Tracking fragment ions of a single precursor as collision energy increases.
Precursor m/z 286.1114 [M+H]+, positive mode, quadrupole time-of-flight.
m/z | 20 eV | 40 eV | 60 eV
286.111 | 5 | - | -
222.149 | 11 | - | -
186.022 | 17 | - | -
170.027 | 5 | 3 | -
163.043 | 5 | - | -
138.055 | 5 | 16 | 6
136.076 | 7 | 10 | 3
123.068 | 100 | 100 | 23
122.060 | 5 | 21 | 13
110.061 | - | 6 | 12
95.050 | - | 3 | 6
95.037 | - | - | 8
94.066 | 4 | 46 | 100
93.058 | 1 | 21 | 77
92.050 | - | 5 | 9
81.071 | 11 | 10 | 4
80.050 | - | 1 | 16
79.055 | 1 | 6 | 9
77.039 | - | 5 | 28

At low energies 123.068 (C7H9NO+) dominates the spectrum; 94.066 (C6H8N+) does so at high energies.
FRAGMENTS	186.022 C7H8NO3S+, 123.068 C7H9NO+, 122.060 C7H8NO+, 110.061 C6H8NO+, 94.066 C6H8N+, 93.058 C6H7N+, 81.071 C6H9+, 80.050 C5H6N+
FORMULA	C13H19NO4S
SMILES	C1CCOC(CS(=O)(=O)Nc2cccc(OC)c2)C1
NAME	N-(3-methoxyphenyl)-1-(oxan-2-yl)methanesulfonamide
